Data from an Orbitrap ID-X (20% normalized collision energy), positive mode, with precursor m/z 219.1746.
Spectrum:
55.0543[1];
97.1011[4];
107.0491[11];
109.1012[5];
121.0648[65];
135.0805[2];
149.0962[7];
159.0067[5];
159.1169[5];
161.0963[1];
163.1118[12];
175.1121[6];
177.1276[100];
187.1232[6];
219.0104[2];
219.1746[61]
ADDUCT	[M+H]+
FORMULA	C15H22O
SMILES	CC1CCCC2=CC(=O)C3C(C3(C)C)C21C
NAME	Aristolone
REPORTED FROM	Laurencia similis, Cyperus rotundus and 7 more
